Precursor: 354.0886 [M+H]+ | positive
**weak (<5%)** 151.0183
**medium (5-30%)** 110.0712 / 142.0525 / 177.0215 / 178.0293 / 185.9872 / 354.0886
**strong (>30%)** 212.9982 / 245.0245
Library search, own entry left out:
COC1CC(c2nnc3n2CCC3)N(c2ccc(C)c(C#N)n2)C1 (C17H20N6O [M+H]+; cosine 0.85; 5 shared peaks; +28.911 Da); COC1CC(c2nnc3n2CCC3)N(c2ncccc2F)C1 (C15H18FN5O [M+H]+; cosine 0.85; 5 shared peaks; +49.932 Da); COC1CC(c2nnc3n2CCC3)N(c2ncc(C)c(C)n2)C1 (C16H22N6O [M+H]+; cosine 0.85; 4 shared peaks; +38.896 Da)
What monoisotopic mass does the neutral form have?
353.0810
Assigned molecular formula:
C15H17Cl2N5O
Looking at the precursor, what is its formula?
C15H18Cl2N5O+
Translate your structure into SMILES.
COC1CC(c2nnc3n2CCC3)N(c2ncc(Cl)cc2Cl)C1
Which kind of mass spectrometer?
Orbitrap ID-X
Collision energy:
NCE 20/30/60 merged
